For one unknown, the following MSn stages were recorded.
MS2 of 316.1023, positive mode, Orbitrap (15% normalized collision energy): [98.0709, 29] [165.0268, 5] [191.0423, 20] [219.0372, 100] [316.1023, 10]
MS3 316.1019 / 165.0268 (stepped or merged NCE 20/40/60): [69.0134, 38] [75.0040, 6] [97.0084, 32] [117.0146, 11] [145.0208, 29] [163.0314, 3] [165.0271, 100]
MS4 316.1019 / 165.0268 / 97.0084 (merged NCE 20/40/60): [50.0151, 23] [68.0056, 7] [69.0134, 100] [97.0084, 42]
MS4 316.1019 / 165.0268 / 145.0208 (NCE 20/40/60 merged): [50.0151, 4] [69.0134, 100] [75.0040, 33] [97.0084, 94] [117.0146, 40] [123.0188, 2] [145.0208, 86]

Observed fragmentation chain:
C12H13F3N5O2+, minus C7H9N3O gives C5H4F3N2O+, minus FH gives C5H3F2N2O+
ADDUCT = [M+H]+
FORMULA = C12H12F3N5O2
SMILES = CC(C(=O)Nc1cnn(C)c1)n1nc(C(F)(F)F)ccc1=O
